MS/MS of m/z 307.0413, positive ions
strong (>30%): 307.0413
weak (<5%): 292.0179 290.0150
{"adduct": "[M+H]+", "candidate_formulas": "C12H11N4O2PS (0.0 ppm), C13H11ClN4OS (-0.6 ppm), C7H10ClF3N4O4 (-0.8 ppm), C8H8F2N6O3S (-2.1 ppm), C8H15ClO10 (-4.4 ppm); 40 CHNOPSFCl formulas within 5 ppm", "formula": "C13H11ClN4OS", "smiles": "COc1ccc(Cl)c2sc(NCc3ncccn3)nc12", "instrument": "Orbitrap ID-X", "collision_energy": "NCE 20%"}
